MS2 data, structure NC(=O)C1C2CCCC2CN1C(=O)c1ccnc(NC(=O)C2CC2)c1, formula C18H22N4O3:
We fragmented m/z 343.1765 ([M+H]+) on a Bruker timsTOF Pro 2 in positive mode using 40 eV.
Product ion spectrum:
(189.0666, 100) <C10H9N2O2+>, (161.0717, 15) <C9H9N2O+>, (298.1560, 5) <C17H20N3O2+>, (230.1295, 3) <C13H16N3O+>, (121.0403, 3) <C6H5N2O+>, (69.0342, 2) <C4H5O+>
